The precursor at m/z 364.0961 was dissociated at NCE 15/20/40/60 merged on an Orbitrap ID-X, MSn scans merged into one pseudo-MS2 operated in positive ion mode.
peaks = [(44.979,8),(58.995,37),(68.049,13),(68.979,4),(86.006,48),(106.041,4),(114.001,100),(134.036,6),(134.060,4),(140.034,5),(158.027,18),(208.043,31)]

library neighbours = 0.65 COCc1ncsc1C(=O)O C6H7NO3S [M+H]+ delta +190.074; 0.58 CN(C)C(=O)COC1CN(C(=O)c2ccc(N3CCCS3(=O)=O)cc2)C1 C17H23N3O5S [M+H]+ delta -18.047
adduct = [M+H]+
neutral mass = 363.0889
formula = C16H17N3O5S
rdbe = 10
smiles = CC1=C(C(=O)O)N2C(=O)C(NC(=O)C(N)c3ccc(O)cc3)C2SC1
name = cefadroxil
